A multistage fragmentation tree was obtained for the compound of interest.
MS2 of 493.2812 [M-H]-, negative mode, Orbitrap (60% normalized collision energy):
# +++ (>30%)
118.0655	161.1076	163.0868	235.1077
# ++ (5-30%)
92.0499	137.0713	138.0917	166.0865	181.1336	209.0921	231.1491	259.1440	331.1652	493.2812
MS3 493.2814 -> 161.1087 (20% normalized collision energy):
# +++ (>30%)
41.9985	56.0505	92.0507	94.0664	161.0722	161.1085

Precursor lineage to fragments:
C28H37N4O4- -(C18H24N2O4)-> C10H13N2-
- Formula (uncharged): C28H38N4O4
- Deduced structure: c1(N2CCN(C(=O)C(C)C3CCN(C(=O)c4[nH]c(C)c(C(=O)OCC)c4C)CC3)CC2)ccccc1
